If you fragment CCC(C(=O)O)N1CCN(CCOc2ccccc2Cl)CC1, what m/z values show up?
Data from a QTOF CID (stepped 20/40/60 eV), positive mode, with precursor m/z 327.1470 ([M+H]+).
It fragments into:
- 327.147 | 100 C16H24ClN2O3+,
- 281.142 | 31 C15H22ClN2O+,
- 98.096 | 7 C6H12N+,
- 125.108 | 7 C7H13N2+,
- 97.076 | 6 C5H9N2+,
- 127.123 | 6 C7H15N2+,
- 210.069 | 5 C11H13ClNO+,
- 99.092 | 5 C5H11N2+,
- 198.068 | 4 C10H13ClNO+,
- 112.100 | 3 C6H12N2+,
- 238.088 | 3
Collision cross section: 174.6
